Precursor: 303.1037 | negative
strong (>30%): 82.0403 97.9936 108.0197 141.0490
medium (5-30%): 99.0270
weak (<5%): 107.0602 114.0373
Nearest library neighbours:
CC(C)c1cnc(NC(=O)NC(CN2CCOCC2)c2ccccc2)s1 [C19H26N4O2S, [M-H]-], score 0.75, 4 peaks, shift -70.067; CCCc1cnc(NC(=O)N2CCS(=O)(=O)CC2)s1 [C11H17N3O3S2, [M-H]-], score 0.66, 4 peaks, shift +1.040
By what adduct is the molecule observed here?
[M-H]-
Formula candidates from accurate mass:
C13H16N6OS (+1.1 ppm), C12H20N2O5S (+5.5 ppm), C15H16F4O2 (+7.7 ppm), C9H18F2N2O7 (+9.1 ppm); 48 CHNOPSFCl formulas within 10 ppm
Suggest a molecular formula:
C13H16N6OS
List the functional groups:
nitrile; urea; pyrazole; thiazole
Candidate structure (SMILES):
CCCc1csc(NC(=O)Nc2ccn(CCC#N)n2)n1
MS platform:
Bruker timsTOF Pro 2
CE:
40 eV
Collision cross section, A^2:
181.3
